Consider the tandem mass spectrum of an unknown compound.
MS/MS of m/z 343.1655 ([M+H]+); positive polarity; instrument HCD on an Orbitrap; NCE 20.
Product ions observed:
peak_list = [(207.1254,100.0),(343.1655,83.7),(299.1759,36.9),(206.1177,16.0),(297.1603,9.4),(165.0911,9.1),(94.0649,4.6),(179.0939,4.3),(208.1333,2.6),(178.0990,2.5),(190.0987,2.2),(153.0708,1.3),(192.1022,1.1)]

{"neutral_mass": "342.1580", "formula": "C19H22N2O4", "rdbe": "10", "smiles": "COc1cc2c(cc1OC)CCN(C(C(=O)O)c1cccnc1)CC2"}
